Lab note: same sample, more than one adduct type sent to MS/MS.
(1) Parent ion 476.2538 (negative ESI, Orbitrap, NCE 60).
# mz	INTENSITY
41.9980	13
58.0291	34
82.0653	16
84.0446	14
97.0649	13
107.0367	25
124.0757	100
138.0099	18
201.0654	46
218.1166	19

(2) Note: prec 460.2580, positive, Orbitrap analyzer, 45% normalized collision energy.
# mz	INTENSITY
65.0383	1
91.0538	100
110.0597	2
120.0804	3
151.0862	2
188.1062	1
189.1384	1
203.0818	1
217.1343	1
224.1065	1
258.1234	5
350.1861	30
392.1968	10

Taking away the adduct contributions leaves 477.2611 from 476.2538 as [M-H]-, 477.2613 from 460.2580 as [M+H-H2O]+.
Formula: C28H35N3O4
Fragments: from the [M+H-H2O]+ precursor, 392.1968 C23H26N3O3+, 350.1861 C21H24N3O2+, 258.1234 C14H16N3O2+, 91.0538 C7H7+
Class: Benzenoids > Benzene and substituted derivatives > Benzoic acids and derivatives
Smiles: COc1ccc(C(=O)N(C2CCCC2)C2(C(=O)NCc3ccccc3)CCN(C(C)=O)CC2)cc1
Name: 1-ACETYL-N-BENZYL-4-(N-CYCLOPENTYL4-METHOXYBENZAMIDO)PIPERIDINE-4-CARBOXAMIDE
